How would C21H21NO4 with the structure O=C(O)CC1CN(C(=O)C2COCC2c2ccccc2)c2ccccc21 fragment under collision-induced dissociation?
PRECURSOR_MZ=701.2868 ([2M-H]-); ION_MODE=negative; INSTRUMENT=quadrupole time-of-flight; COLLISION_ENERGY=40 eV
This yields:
* mz=350.1396 int=100 "C21H20NO4-"
* mz=306.1502 int=12 "C20H20NO2-"
* mz=276.1395 int=6 "C19H18NO-"
* mz=176.0717 int=3 "C10H10NO2-"
Ion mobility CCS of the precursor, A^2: 254.1
